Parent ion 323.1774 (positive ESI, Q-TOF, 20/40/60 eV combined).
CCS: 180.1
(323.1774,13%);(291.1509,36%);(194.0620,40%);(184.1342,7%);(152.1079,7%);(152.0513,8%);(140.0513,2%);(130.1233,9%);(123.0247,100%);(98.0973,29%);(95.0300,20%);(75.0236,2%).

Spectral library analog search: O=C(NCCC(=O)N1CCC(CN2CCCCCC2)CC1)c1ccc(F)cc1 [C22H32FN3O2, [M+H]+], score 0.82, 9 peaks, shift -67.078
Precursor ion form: [M+H]+
Neutral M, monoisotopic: 322.1693
Which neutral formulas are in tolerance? C17H23FN2O3 (+2.6 ppm), C16H28ClFO3 (-3.0 ppm), C15H20F2N6 (-5.1 ppm), C20H22N2O2 (+6.2 ppm), C25H22 (-6.3 ppm); 30 CHNOPSFCl formulas within 10 ppm
Molecular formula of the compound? C17H23FN2O3
What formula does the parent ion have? C17H24FN2O3+
What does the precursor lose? CH4O (methanol) to 291.1509
Suggested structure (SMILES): COC1(C)CCN(C(=O)CCNC(=O)c2ccc(F)cc2)CC1
